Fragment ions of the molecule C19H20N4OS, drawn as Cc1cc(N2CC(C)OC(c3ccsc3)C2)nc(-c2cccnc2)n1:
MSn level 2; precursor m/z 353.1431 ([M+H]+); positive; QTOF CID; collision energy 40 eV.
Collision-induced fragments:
# Tall [30-100%]
353.1439 [C19H21N4OS+],227.1296 [C13H15N4+]
# Medium [5-30%]
200.1173,172.0873 [C10H10N3+],199.0989 [C11H11N4+]
# Short [0-5%]
171.0796,295.1016 [C16H15N4S+],186.0925,106.0657,123.0922,83.0615,268.0910,283.0779,266.0754,170.0723 [C10H8N3+]
Ion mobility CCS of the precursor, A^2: 192.2
